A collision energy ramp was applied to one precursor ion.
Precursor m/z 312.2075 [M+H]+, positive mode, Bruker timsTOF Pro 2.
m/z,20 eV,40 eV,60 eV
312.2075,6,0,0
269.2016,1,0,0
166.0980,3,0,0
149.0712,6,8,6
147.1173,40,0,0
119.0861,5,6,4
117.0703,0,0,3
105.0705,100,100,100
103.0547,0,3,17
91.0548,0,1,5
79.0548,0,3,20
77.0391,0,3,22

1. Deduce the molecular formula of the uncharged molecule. C19H25N3O
2. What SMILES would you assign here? CC(C)Cc1ccccc1CNC(=O)c1cc(C2CC2)n(C)n1
